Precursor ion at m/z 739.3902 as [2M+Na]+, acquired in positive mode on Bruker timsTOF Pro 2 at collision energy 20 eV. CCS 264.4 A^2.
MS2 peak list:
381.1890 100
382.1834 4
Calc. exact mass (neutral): 358.2005
What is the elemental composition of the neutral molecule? C19H26N4O3
Q: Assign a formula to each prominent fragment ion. 381.1890 C19H26N4NaO3+
